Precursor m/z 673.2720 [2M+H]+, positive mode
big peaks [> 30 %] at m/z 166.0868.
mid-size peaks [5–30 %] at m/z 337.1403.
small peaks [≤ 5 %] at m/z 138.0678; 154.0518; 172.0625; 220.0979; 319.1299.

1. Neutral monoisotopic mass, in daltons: 336.1321
2. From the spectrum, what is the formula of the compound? C16H20N2O6
3. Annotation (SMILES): COc1cc(OC)cc(N2CC(C(=O)NCCC(=O)O)CC2=O)c1
4. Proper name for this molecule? 3-{[1-(3,5-dimethoxyphenyl)-5-oxopyrrolidin-3-yl]formamido}propanoic acid
5. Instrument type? Bruker timsTOF Pro 2
6. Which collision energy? 60 eV
7. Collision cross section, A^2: 249.3
